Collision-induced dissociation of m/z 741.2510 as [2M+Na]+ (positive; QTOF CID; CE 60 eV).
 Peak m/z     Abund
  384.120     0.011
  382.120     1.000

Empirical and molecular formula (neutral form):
C18H21N3O3S
